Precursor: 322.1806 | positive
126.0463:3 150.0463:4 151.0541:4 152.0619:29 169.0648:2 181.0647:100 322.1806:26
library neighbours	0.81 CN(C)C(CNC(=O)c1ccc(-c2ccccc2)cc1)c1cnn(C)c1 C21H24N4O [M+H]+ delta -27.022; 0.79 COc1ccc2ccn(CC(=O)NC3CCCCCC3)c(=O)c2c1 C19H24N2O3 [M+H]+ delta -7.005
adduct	[M+H]+
neutral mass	321.1729
formula	C21H23NO2
fragments	181.0647 C13H9O+, 152.0619 C12H8+, 151.0541 C12H7+, 150.0463 C12H6+
groups	amide, benzene ring, piperidine
smiles	CC1CC(C)CN(C(=O)C2c3ccccc3Oc3ccccc32)C1
name	(3,5-Dimethylpiperidin-1-yl)(9H-xanthen-9-yl)methanone
instrument	Orbitrap ID-X, MSn scans merged into one pseudo-MS2
collision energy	merged NCE 20/40/45/60
